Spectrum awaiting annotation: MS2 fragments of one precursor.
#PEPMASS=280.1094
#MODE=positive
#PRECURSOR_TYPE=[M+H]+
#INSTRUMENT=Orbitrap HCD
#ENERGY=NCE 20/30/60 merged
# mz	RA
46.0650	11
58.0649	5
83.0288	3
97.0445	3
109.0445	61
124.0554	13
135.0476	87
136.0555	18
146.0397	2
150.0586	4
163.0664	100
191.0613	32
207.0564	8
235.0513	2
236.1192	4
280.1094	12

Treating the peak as [M+H]+ leaves a neutral of 280.1094 - 1.0073 = 279.1021 Da.
Formula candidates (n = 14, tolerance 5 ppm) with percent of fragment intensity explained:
C13H14FN3O3 +0.7 ppm, 100%
C14H18NO3P -1.1 ppm, 47%
C11H16F3N3S +1.5 ppm, 59%
C7H15FN7O2P +4.4 ppm, 98%
Equal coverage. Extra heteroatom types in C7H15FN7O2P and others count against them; C13H14FN3O3 stands (+0.7 ppm, RDBE 8).
Annotated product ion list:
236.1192 C12H15FN3O+, loss of CO2
207.0564 C10H8FN2O2+, loss of C3H7NO
191.0613 C10H8FN2O+, loss of C3H7NO2
163.0664 C9H8FN2+, loss of C4H7NO3
109.0445 C7H6F+, loss of C6H9N3O3; fluorobenzyl
58.0649 C3H8N+, loss of C10H7FN2O3
46.0650 C2H8N+, loss of C11H7FN2O3
Fragmentation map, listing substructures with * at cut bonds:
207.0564 *Cn1c(Cc2ccc(F)cc2)noc1=O
109.0445 *Cc1ccc(F)cc1
So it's CN(C)C(=O)Cn1c(Cc2ccc(F)cc2)noc1=O, which fits C13H14FN3O3.
